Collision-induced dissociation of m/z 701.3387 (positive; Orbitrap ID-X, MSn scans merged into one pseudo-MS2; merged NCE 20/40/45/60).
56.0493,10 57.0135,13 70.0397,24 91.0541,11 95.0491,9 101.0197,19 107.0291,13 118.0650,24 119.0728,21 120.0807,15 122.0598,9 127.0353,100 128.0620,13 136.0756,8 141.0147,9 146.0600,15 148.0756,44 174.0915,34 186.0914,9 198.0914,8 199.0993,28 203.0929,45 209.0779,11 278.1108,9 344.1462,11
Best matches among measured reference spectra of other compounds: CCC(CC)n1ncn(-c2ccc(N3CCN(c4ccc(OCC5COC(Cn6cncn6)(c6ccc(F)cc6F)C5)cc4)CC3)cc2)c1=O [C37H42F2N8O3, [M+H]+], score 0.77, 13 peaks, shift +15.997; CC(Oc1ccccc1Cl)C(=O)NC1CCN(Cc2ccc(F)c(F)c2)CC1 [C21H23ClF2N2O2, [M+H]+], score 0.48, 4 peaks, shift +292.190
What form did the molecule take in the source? [M+H]+
Enter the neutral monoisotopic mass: 700.3297
Chemical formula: C37H42F2N8O4
What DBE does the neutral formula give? 20
What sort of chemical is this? Piperazines
Annotated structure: CCC(C(C)O)n1ncn(-c2ccc(N3CCN(c4ccc(OCC5COC(Cn6cncn6)(c6ccc(F)cc6F)C5)cc4)CC3)cc2)c1=O
Annotated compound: Posaconazole
